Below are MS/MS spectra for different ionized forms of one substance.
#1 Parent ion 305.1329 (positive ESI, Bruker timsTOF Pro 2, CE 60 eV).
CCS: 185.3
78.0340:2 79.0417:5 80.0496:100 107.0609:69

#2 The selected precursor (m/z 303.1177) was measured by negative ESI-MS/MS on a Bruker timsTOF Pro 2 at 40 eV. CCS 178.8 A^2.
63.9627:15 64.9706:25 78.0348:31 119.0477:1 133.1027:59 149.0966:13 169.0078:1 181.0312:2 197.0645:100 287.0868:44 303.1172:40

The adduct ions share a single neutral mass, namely 304.1256 from 305.1329 as [M+H]+, 304.1250 from 303.1177 as [M-H]-.
{"formula": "C16H20N2O2S", "fragments": "from the [M-H]- precursor, 287.0868 C15H15N2O2S-; 197.0645 C10H13O2S-; 133.1027 C10H13-; 78.0348 C5H4N-; 64.9706 HO2S-", "smiles": "CC(C)(C)c1ccc(S(=O)(=O)NCc2ccncc2)cc1"}
